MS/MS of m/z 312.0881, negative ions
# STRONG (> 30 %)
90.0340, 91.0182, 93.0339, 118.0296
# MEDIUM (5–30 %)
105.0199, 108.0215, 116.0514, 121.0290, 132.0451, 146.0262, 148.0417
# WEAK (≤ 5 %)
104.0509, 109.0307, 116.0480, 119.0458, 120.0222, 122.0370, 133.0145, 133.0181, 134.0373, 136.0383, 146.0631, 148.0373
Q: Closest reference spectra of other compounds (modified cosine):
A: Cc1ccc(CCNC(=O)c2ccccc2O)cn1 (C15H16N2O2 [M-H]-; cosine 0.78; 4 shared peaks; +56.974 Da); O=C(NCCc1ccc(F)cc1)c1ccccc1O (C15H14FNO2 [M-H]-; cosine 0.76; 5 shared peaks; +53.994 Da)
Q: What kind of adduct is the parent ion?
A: [M-H]-
Q: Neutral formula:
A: C17H15NO5
Q: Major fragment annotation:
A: 118.0296 C7H4NO-, 93.0339 C6H5O-, 91.0182 C6H3O-
Q: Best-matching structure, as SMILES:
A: O=C(O)c1ccc(CCNC(=O)c2cccc3c2OCO3)cc1
Q: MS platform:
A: Bruker timsTOF Pro 2
Q: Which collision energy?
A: 60 eV
Q: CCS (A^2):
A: 184.3
